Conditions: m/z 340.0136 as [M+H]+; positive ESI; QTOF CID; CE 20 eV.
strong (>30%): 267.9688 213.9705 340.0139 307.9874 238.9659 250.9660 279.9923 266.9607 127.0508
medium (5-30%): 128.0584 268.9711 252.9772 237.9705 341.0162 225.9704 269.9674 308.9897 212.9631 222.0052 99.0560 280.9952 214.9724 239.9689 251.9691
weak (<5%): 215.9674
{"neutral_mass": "339.0056", "formula": "C11H9ClF3N3O2S", "fragments": "307.9874 C10H6ClF3N3OS+, 279.9923 C9H6ClF3N3S+, 213.9705 C6H4ClF3NS+", "smiles": "COCc1nc(CSc2ncc(C(F)(F)F)cc2Cl)no1"}
